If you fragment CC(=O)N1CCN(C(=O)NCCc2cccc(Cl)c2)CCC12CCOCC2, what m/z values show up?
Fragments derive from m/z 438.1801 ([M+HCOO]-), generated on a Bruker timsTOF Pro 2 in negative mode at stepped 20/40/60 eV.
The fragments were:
{438.1811, 29},{392.1747, 100} (C20H27ClN3O3-),{211.1454, 78} (C11H19N2O2-),{140.0719, 5} (C7H10NO2-),{110.0606, 12} (C6H8NO-)
CCS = 202.9
